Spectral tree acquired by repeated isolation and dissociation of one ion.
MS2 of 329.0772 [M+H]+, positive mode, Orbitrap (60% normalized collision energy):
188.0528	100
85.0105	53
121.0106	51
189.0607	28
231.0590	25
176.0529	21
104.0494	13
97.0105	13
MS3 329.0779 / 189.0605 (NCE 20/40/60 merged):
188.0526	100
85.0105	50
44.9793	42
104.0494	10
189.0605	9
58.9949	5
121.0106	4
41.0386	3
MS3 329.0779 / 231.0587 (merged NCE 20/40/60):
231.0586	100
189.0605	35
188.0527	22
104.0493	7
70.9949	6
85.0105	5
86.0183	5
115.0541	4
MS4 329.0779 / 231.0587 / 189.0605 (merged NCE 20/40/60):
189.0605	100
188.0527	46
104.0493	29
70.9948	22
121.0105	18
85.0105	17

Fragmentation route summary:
C17H17N2OS2+, minus C6H6NOS gives C11H11NS+
C17H17N2OS2+, minus C5H6S gives C12H11N2OS+, minus CNO gives C11H11NS+
Composition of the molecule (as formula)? C17H16N2OS2. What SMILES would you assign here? Cc1nc(-c2ccccc2)sc1CNC(=O)Cc1cccs1.
